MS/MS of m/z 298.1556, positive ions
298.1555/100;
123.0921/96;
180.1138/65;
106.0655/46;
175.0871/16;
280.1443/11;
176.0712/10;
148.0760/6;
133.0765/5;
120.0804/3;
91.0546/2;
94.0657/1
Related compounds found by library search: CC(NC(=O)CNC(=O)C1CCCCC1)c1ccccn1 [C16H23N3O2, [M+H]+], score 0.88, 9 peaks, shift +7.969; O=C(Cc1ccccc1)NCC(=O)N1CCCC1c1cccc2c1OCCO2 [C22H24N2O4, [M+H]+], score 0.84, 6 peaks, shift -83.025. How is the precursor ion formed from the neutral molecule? [M+H]+. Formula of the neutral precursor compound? C17H19N3O2. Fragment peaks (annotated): 280.1443 C17H18N3O+, 180.1138 C9H14N3O+, 175.0871 C10H11N2O+, 123.0921 C7H11N2+, 106.0655 C7H8N+. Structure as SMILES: O=C(CNC(=O)Cc1ccccc1)NCCc1ccccn1. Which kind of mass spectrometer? Bruker timsTOF Pro 2. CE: 20 eV. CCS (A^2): 165.8.
